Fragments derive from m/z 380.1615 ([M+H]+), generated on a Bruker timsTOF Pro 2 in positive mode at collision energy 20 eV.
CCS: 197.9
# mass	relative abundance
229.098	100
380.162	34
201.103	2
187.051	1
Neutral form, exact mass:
379.1532
Possible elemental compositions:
C21H21N3O4 (+2.7 ppm), C18H31ClFNS2 (-7.4 ppm), C13H20F3N7O3 (-9.9 ppm); 90 CHNOPSFCl formulas within 10 ppm
Elemental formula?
C21H21N3O4
Label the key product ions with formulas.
229.098 C13H13N2O2+
Molecular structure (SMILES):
CCCOc1cn(-c2ccccc2)nc1C(=O)Nc1ccc2c(c1)OCCO2
